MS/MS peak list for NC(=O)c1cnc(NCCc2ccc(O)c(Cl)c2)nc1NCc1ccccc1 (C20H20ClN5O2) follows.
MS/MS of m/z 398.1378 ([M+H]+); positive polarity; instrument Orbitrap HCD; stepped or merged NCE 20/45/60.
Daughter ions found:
strong (>30%): 91.054 [C7H7+] 155.026 [C8H8ClO+] 398.138 [C20H21ClN5O2+]
medium (5-30%): 109.065 [C7H9O+] 119.049 [C8H7O+] 120.057 127.031 [C7H8Cl+] 227.093 [C12H11N4O+] 244.120 [C12H14N5O+]
weak (<5%): 65.039 [C5H5+] 95.024 137.046 [C5H5N4O+] 211.098 [C12H11N4+] 381.112 [C20H18ClN4O2+]
